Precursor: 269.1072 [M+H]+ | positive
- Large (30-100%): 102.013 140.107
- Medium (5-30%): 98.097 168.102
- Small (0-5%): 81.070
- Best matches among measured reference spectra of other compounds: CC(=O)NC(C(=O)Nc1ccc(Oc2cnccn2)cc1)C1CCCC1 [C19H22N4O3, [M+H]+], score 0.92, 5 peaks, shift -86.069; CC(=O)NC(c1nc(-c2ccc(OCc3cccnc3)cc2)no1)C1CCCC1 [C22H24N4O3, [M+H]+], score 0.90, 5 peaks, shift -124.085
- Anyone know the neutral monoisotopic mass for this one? 268.0994
- Which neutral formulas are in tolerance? C11H16N4O2S (+2.0 ppm), C9H21N2O3PS (-4.2 ppm), C6H17ClN8S (+5.2 ppm), C12H17N2O3P (+8.4 ppm); 21 CHNOPSFCl formulas within 10 ppm
- What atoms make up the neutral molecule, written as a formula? C11H16N4O2S
- PRECURSOR_FORMULA: C11H17N4O2S+
- Major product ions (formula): 168.102 C9H14NO2+; 140.107 C8H14NO+; 102.013 C2H4N3S+; 98.097 C6H12N+
- Structure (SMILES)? CC(=O)NC(C(=O)Nc1nncs1)C1CCCC1
- MS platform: Bruker timsTOF Pro 2
- CE: 20 eV
- Collision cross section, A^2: 230.1
